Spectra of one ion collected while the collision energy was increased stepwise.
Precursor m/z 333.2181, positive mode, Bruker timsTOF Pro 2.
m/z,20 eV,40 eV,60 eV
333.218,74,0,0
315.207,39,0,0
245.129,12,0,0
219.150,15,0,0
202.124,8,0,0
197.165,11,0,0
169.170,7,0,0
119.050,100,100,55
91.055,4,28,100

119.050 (C8H7O+) dominates at low energy and 91.055 (C7H7+) at high energy.
Q: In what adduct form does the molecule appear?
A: [M+H]+
Q: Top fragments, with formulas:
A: 315.207 C19H27N2O2+; 245.129 C14H17N2O2+; 219.150 C13H19N2O+; 197.165 C11H21N2O+; 119.050 C8H7O+; 91.055 C7H7+
Q: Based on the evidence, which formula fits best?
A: C19H28N2O3
Q: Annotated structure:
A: c1cc(C(=O)N2CCC(NC(=O)C(C)(O)CCC)CC2)ccc1C
